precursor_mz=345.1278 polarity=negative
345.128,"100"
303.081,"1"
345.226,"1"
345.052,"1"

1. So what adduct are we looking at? [M-H]-
2. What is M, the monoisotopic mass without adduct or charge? 346.1351
3. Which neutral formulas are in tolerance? C18H22N2O3S (-0.1 ppm), C15H23FN2O4S (-3.4 ppm), C9H23ClN6O6 (-4.9 ppm), C16H27O4PS (-4.9 ppm); 42 CHNOPSFCl formulas within 5 ppm
4. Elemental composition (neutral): C18H22N2O3S
5. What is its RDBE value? 9
6. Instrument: Orbitrap ID-X
7. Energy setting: NCE 20%
